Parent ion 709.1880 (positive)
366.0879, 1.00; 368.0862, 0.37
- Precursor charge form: [2M+Na]+
- what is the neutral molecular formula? C16H19ClFNO4
- Fragmentation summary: 366.0879 C16H19ClFNNaO4+
- MS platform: Bruker timsTOF Pro 2
- Energy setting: 20 eV
- Collision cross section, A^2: 254.6
